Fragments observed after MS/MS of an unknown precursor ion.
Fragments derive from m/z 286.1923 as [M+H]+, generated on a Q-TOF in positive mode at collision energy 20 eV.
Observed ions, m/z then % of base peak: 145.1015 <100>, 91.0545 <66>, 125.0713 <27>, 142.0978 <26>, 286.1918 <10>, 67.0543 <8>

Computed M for [M+H]+: 286.1923 - 1.0073 = 285.1850
Even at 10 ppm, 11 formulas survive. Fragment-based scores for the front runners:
C14H24FN3O2 -0.8 ppm, 56%
C17H23N3O +3.2 ppm, 100%
C7H24FN9S -3.2 ppm, 44%
C10H20FN9 +8.6 ppm, 76%
C14H27N3OS -8.6 ppm, 56%
Best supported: C17H23N3O, mass error +3.2 ppm, RDBE 8.
Fragment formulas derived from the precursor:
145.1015 C11H13+, loss of C6H11N3O
142.0978 C6H12N3O+, loss of C11H12
125.0713 C6H9N2O+, loss of C11H15N
91.0545 C7H7+, loss of C10H17N3O; benzyl/tropylium
67.0543 C5H7+, loss of C12H17N3O
Proposed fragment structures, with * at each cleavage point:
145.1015 *C(c1ccccc1)C1CCC1
142.0978 *NCC(O)Cn1cccn1
125.0713 *CC(O)Cn1cccn1
91.0545 *C(*)c1ccccc1
Correct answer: OC(CNC(c1ccccc1)C1CCC1)Cn1cccn1 with formula C17H23N3O
Positional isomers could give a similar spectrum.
